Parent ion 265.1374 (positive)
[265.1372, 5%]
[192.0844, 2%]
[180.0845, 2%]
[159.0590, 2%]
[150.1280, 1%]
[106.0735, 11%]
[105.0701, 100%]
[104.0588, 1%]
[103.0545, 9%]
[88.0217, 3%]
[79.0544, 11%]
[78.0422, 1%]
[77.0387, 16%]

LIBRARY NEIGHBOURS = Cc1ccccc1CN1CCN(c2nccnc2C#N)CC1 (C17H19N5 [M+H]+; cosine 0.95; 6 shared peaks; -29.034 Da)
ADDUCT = [M+H]+
FORMULA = C14H20N2OS
FRAGMENTS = 105.0701 C8H9+, 103.0545 C8H7+, 88.0217 C3H6NS+, 79.0544 C6H7+, 77.0387 C6H5+
SMILES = C1SCNC1C(=O)N(CC)Cc1ccccc1C
NAME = (4S)-N-ethyl-N-[(2-methylphenyl)methyl]-1,3-thiazolidine-4-carboxamide
INSTRUMENT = Bruker timsTOF Pro 2
COLLISION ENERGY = stepped 20/40/60 eV
CCS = 160.5
